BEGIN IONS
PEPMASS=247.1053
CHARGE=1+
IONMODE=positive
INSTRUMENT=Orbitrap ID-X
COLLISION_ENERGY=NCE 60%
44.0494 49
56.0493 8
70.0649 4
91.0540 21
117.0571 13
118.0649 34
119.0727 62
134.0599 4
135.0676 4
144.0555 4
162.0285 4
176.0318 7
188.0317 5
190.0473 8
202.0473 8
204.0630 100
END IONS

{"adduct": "[M+H]+", "formula": "C11H13F3N2O", "precursor_ion": "C11H14F3N2O+", "smiles": "FC(F)(F)Oc1ccc(N2CCNCC2)cc1"}
